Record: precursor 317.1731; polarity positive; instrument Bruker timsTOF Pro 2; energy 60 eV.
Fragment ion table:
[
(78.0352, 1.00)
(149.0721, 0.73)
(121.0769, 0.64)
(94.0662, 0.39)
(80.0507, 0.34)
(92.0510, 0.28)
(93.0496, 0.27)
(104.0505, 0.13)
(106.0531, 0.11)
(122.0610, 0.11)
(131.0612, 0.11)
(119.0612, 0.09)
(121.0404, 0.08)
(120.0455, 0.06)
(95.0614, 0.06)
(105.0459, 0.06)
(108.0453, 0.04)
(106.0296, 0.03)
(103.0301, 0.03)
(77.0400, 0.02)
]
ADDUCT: [M+H]+
NEUTRAL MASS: 316.1648
PRECURSOR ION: C15H21N6O2+
FRAGMENTS: 149.0721 C8H9N2O+, 121.0769 C7H9N2+, 94.0662 C6H8N+, 80.0507 C5H6N+, 78.0352 C5H4N+
FORMULA: C15H20N6O2
RDBE: 9
GROUPS: amide, aniline nitrogen, pyridine
SMILES: c1(N(C)C)ncccc1C(=O)NCC1CCC(c2ncn[nH]2)O1
